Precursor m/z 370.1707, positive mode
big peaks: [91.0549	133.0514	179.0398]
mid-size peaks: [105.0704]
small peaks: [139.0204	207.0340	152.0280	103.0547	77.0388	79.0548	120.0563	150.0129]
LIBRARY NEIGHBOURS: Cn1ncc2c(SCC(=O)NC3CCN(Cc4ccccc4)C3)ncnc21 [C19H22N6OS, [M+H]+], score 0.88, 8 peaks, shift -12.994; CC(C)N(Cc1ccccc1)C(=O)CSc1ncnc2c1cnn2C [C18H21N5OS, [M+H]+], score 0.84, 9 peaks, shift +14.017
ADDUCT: [M+H]+
FORMULA: C19H23N5OS
FRAGMENTS: 207.0340 C8H7N4OS+; 179.0398 C7H7N4S+; 139.0204 C7H7OS+; 133.0514 C6H5N4+; 105.0704 C8H9+; 91.0549 C7H7+
DIAGNOSTIC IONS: 91.0549 = benzyl/tropylium, 77.0388 = phenyl
GROUPS: amide, thioether, benzene ring, pyrazole, pyrimidine
NAME: N-(3-methyl-1-phenylbutyl)-2-({1-methyl-1H-pyrazolo[3,4-d]pyrimidin-4-yl}sulfanyl)acetamide
SMILES: CC(C)CC(NC(=O)CSc1ncnc2c1cnn2C)c1ccccc1
INSTRUMENT: Bruker timsTOF Pro 2
COLLISION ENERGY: 60 eV
CCS: 195.9
